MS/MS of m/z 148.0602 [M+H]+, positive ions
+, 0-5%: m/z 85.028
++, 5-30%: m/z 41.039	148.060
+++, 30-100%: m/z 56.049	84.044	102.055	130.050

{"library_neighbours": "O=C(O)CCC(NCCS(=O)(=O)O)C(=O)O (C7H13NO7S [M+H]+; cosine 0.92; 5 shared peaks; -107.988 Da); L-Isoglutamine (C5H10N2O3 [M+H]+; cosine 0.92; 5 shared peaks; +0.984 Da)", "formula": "C5H9NO4", "precursor_ion": "C5H10NO4+", "np_class": "Amino acids and Peptides > Small peptides > Aminoacids", "smiles": "OC(=O)CCC(N)C(=O)O", "name": "L-glutamic acid", "reported_from": "Caenorhabditis elegans, Pisum sativum, Escherichia coli, among others", "instrument": "Orbitrap ID-X, MSn scans merged into one pseudo-MS2", "collision_energy": "merged NCE 15/20/40/60"}
